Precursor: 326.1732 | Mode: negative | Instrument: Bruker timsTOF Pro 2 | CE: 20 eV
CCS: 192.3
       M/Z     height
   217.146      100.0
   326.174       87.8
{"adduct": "[M-H]-", "candidate_formulas": "C16H29N3S2 (+0.6 ppm), C16H21N7O (-0.9 ppm), C11H21F4N7 (+3.1 ppm), C18H30ClNS (+5.3 ppm), C18H27F2NS (-8.4 ppm); 29 CHNOPSFCl formulas within 10 ppm", "formula": "C16H21N7O", "rdbe": "10", "smiles": "C(C(=O)N1CC(c2nc(C3CC3)n[nH]2)C(C2CC2)C1)n1cncn1"}
